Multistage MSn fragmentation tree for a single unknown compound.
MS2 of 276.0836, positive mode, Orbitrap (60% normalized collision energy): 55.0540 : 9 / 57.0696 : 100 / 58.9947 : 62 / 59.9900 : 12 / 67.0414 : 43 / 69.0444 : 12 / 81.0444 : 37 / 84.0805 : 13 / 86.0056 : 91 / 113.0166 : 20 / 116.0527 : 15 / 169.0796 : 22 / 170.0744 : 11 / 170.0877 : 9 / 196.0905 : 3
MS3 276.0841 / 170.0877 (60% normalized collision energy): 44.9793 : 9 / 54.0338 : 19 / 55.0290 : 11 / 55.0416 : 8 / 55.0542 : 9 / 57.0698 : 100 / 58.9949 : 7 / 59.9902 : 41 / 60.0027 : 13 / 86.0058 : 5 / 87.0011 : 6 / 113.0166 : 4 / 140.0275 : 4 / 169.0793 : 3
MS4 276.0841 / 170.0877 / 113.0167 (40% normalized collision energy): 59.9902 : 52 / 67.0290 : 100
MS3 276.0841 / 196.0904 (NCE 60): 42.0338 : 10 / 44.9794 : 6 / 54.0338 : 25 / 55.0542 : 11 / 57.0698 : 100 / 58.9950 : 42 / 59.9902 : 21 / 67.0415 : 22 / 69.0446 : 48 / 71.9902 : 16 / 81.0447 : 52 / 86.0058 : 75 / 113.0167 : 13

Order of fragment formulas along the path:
C10H18N3O2S2+, minus CH4O2S gives C9H14N3S+
Question: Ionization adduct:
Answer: [M+H]+
Question: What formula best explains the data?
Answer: C10H17N3O2S2
Question: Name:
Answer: 3-tert-butyl-5-(3-methanesulfonylazetidin-1-yl)-1,2,4-thiadiazole
Question: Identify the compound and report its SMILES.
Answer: CC(C)(C)c1nsc(N2CC(S(C)(=O)=O)C2)n1
